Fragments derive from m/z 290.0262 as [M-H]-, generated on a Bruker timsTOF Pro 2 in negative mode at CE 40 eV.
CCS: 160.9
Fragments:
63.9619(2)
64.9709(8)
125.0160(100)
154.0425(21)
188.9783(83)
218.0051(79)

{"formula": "C11H14ClNO4S", "smiles": "Cc1ccc(Cl)cc1S(=O)(=O)N(C)C(C)C(=O)O"}
